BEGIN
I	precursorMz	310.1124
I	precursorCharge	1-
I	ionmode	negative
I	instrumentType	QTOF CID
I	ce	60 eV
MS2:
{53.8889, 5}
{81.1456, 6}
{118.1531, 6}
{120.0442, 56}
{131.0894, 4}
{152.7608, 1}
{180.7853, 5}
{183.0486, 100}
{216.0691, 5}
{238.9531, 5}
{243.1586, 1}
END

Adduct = [M-H]-
Formula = C15H21NO4S
Precursor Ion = C15H20NO4S-
Fragments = 183.0486 C9H11O2S-
Groups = carboxylic acid, sulfonamide, benzene ring, pyrrolidine
Smiles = CC(C)c1ccc(S(=O)(=O)N2CCCC2CC(=O)O)cc1
